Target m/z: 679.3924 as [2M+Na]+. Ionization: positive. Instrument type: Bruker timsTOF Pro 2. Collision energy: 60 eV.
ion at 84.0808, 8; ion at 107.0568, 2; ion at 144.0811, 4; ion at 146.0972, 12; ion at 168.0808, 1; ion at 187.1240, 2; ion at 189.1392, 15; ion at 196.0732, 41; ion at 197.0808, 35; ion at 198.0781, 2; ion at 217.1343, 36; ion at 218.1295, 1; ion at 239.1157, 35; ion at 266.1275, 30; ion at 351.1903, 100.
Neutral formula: C17H24N6O
Ion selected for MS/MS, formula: C34H48N12NaO2+
Annotate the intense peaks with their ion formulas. 351.1903 C17H24N6NaO+, 239.1157 C13H16N2NaO+, 217.1343 C13H17N2O+, 197.0808 C9H10N4Na+, 196.0732 C11H11NNaO+
IHD? 9
Enter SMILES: CCCn1nnnc1CN(C)C1CCCN(c2ccccc2)C1=O
